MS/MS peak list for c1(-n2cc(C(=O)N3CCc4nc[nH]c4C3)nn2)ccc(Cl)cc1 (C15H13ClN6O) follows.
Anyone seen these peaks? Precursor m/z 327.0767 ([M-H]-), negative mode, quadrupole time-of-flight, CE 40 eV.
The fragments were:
large [over 30%]: m/z 120.057 150.012
medium [5 to 30%]: m/z 93.046 178.007
small [up to 5%]: m/z 114.035 122.073 131.049 146.073 193.017 221.024 256.029
Collision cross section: 185.3
